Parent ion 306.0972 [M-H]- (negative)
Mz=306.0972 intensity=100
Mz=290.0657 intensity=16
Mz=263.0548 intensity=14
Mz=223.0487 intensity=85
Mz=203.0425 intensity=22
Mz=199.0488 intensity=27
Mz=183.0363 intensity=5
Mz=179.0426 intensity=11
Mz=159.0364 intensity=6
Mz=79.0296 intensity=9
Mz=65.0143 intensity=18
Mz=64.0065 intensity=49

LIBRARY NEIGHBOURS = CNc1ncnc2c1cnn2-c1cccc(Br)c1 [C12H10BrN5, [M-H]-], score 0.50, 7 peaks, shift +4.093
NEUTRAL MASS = 307.1045
FORMULA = C14H12F3N5
SMILES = Cn1ncc2c(Nc3cccc(CC(F)(F)F)c3)ncnc21
INSTRUMENT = Orbitrap ID-X, MSn scans merged into one pseudo-MS2
COLLISION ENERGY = merged NCE 20/40/45/60
